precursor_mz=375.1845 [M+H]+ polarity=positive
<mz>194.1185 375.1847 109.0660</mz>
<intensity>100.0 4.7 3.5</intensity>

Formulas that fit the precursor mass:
C13H25F3N4O5 (-1.3 ppm), C21H27ClN2O2 (+3.0 ppm), C10H27ClN8O5 (-5.5 ppm), C11H27FN6O5S (+6.6 ppm), C12H20F2N10O2 (+8.9 ppm); 79 CHNOPSFCl formulas within 10 ppm
Chemical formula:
C21H27ClN2O2
Assigned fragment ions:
194.1185 C11H16NO2+; 109.0660 C7H9O+
Top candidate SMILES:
C1CCC(C(=O)N2CC(Cc3ccccc3Cl)C2)C(N2CCCC2=O)C1
Instrument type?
Bruker timsTOF Pro 2
Energy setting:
20 eV
CCS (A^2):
187.2
